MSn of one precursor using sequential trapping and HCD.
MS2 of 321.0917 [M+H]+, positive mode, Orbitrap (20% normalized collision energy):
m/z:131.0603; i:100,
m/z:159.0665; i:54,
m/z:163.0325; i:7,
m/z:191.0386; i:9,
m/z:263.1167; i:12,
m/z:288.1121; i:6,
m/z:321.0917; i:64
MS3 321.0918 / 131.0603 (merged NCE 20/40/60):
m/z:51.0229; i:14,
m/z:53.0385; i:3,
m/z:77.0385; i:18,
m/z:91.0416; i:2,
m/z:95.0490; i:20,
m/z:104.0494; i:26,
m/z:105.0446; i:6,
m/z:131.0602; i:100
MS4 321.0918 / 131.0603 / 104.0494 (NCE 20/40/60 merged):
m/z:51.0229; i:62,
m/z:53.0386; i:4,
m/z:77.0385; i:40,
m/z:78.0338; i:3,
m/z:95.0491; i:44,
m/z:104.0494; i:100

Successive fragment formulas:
C16H13N6S+, minus C8H6N4S gives C8H7N2+, minus CHN gives C7H6N+
- Chemical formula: C16H12N6S
- Give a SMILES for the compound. c1ccc2[nH]c(CSc3n[nH]c4nc5ccccc5n34)nc2c1
